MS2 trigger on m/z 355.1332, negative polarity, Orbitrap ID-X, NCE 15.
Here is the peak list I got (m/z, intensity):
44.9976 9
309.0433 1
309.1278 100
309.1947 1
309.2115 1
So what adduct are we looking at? [M+HCOO]-
Which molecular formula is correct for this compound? C15H22N2O3S
What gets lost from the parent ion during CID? CH2O2 (formic acid from the adduct) to 309.1278
What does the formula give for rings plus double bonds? 6
Please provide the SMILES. Cc1cc(C)cc(NC(=O)C2CCN(S(C)(=O)=O)CC2)c1
